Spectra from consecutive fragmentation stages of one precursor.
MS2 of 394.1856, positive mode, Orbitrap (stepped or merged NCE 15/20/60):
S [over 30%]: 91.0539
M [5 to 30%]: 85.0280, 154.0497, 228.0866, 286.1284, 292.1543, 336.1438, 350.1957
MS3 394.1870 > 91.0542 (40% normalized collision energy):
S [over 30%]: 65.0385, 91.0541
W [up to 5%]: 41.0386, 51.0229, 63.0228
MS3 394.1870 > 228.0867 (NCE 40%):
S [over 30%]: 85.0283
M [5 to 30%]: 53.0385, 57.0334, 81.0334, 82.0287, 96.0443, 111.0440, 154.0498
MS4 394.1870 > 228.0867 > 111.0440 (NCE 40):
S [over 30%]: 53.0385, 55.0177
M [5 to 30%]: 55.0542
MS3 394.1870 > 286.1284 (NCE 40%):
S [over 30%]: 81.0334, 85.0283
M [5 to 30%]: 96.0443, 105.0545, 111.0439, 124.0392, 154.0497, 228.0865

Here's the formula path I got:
C20H28NO7+ -(C13H21NO7)-> C7H7+
C20H28NO7+ -(C10H14O2)-> C10H14NO5+ -(C4H7NO3)-> C6H7O2+
C20H28NO7+ -(C7H8O)-> C13H20NO6+
adduct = [M+H]+
formula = C20H27NO7
smiles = CCOC(=O)COC1CC(NC(=O)OCc2ccccc2)C2OC(C)(C)OC12
